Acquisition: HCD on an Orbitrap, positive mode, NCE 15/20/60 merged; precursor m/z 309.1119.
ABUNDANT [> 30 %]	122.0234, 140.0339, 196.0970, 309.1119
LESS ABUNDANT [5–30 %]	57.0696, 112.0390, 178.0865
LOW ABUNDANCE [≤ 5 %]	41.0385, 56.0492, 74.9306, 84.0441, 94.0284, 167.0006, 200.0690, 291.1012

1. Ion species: [M+H]+
2. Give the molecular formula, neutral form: C14H17ClN4O2
3. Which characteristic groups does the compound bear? amide; pyridine; pyrazole; aryl chloride
4. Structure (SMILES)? Cc1[nH]nc(NC(=O)c2cccn(CC(C)C)c2=O)c1Cl
